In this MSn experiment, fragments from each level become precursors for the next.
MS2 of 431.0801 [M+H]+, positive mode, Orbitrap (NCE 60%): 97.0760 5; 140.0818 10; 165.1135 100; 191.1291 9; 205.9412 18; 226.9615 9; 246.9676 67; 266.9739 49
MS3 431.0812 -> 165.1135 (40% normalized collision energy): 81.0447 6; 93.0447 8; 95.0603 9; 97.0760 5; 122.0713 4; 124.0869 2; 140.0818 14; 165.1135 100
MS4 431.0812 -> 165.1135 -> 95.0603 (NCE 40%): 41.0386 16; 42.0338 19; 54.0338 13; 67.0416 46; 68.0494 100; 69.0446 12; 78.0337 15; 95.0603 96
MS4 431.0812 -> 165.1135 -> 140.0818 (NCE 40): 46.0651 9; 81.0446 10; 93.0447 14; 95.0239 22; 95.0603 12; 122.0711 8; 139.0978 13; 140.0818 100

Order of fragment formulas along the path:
C16H19BrF3N6+ -(C8H6BrF3N2)-> C8H13N4+
formula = C16H18BrF3N6
smiles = CN(C)c1ccnc(N2CCN(c3ncc(Br)cc3C(F)(F)F)CC2)n1
